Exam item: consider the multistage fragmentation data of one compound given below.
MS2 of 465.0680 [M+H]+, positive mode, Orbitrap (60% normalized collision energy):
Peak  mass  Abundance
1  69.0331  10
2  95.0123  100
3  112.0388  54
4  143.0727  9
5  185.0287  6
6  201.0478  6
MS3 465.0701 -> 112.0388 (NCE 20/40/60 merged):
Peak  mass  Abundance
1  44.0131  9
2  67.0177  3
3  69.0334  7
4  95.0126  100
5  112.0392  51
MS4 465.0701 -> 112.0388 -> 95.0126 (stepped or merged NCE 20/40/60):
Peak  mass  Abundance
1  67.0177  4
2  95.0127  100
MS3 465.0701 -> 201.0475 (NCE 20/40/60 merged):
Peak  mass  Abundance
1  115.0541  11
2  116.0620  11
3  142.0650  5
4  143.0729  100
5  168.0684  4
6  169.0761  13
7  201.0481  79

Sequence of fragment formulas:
C22H17N4O4S2+ -(C17H11N3O2S2)-> C5H6NO2+ -(H3N)-> C5H3O2+
Q: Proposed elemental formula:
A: C22H16N4O4S2
Q: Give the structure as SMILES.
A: O=C(NC(=S)Nc1cccc2c(NC(=S)NC(=O)c3ccco3)cccc12)c1ccco1
